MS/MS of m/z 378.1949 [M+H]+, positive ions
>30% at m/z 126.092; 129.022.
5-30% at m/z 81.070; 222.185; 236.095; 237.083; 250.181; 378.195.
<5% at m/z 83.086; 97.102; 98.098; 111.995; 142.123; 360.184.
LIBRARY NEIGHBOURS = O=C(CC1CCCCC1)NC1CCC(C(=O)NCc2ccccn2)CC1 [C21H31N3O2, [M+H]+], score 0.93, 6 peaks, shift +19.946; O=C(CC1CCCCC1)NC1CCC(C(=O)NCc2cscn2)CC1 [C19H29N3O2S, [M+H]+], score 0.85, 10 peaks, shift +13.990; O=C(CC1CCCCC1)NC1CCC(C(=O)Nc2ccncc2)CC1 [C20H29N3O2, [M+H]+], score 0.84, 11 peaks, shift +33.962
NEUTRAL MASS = 377.1870
CANDIDATE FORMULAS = C20H28ClN3O2 (+1.6 ppm), C17H32Cl2F3N (+3.3 ppm), C13H25ClFN9O (+5.7 ppm), C13H22F3N9O (-6.1 ppm), C16H23F4N5O (+9.9 ppm); 58 CHNOPSFCl formulas within 10 ppm
FORMULA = C20H28ClN3O2
PRECURSOR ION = C20H29ClN3O2+
SMILES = O=C(CC1CCCCC1)NC1CCC(C(=O)Nc2ncccc2Cl)CC1
NAME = N-(3-chloropyridin-2-yl)-4-(2-cyclohexylacetamido)cyclohexane-1-carboxamide
INSTRUMENT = Bruker timsTOF Pro 2
COLLISION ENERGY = stepped 20/40/60 eV
CCS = 192.5
